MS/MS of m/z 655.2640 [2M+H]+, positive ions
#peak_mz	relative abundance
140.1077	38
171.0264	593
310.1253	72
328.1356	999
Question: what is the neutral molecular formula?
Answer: C16H19F2NO4
Question: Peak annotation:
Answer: 328.1356 C16H20F2NO4+; 310.1253 C16H18F2NO3+; 140.1077 C8H14NO+
Question: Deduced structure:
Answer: O=C(c1cccc(OC(F)F)c1)N1CCCCC1CCC(=O)O
Question: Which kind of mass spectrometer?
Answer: Bruker timsTOF Pro 2
Question: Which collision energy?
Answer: stepped 20/40/60 eV
Question: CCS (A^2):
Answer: 234.7
